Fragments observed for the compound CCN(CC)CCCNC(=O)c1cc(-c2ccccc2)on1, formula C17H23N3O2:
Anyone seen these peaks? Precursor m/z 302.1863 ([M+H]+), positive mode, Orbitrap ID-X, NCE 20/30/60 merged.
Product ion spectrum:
91.054, 13; 105.033, 35; 130.065, 24; 229.097, 100; 302.186, 92
